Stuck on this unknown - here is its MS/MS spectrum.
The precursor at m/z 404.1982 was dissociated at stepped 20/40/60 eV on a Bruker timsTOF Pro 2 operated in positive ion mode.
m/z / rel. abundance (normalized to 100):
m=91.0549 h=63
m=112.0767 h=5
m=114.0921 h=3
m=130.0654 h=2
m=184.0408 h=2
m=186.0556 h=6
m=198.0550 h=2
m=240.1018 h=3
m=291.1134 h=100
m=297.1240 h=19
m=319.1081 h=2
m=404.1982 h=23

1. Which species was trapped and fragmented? [M+H]+
2. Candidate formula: C24H25N3O3
3. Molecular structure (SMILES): CN(CC1CC1)C(=O)C12CCC(=O)N1c1ccccc1C(=O)N2Cc1ccccc1
